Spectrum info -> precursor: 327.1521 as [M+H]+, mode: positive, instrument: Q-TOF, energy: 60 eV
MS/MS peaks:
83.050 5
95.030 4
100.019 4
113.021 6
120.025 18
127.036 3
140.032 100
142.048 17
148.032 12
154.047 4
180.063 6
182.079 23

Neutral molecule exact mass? 326.1442
What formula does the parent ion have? C16H21F2N2O3+
Can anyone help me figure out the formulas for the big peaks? 182.079 C10H10F2N+, 142.048 C7H6F2N+, 140.032 C7H4F2N+
Annotation, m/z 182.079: C10H10F2N+
What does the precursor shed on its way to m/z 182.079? C6H11NO3
Candidate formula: C16H20F2N2O3
RDB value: 7
Groups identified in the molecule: carboxylic acid, amide, aniline nitrogen, benzene ring, pyrrolidine, aryl fluoride
Output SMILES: O=C(O)CCCCC(=O)NC1CCN(c2c(F)cccc2F)C1
